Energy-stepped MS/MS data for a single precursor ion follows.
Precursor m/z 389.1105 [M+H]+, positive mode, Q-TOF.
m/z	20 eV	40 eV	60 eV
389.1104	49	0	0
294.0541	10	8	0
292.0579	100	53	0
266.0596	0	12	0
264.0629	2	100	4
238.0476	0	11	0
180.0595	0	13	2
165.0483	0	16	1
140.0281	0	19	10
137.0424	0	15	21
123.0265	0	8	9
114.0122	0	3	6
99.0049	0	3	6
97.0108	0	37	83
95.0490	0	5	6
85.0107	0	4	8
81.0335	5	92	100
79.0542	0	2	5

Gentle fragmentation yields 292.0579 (C13H14N3OS2+) as the main ion, while stronger fragmentation makes 81.0335 (C5H5O+) the main ion.
FRAGMENTS	292.0579 C13H14N3OS2+, 264.0629 C12H14N3S2+, 238.0476 C10H12N3S2+, 180.0595 C8H10N3S+, 165.0483 C8H9N2S+, 140.0281 C5H6N3S+, 97.0108 C5H5S+, 81.0335 C5H5O+
FORMULA	C18H20N4O2S2
SMILES	CC(Sc1nnc(Cc2cccs2)n1C1CC1)C(=O)NCc1ccco1
